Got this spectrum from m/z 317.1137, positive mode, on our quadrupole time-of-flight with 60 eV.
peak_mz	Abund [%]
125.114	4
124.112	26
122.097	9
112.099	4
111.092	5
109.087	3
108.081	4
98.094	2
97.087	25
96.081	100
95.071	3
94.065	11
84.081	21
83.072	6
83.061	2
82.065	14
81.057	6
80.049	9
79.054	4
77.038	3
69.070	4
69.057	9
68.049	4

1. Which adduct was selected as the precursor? [M+H]+
2. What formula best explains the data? C14H18F2N2O2S
3. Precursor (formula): C14H19F2N2O2S+
4. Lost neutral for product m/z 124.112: C6H5F2NO2S
5. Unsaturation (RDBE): 6
6. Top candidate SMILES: C12CCCCN1CCC2NS(=O)(=O)c1ccc(F)cc1F
